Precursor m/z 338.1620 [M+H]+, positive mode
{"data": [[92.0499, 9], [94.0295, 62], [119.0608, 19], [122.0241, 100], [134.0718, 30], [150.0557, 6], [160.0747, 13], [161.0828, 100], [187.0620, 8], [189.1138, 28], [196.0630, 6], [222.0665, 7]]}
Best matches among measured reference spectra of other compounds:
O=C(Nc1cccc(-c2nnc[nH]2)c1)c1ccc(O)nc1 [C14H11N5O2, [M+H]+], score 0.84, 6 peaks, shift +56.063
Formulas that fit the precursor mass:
C10H21ClFN9O (+1.7 ppm), C9H21FN9O2P (+2.2 ppm), C18H19N5O2 (+2.5 ppm), C10H20F5N5O2 (+3.0 ppm), C15H20F5N3 (-8.9 ppm); 37 CHNOPSFCl formulas within 10 ppm
Formula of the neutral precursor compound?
C18H19N5O2
Parent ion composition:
C18H20N5O2+
Functional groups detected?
amide; benzene ring; pyridine
Elucidated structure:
CCOc1ncccc1C(=O)Nc1cccc(-c2nncn2CC)c1
Instrument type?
Bruker timsTOF Pro 2
CE:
60 eV
Collision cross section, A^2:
183.7
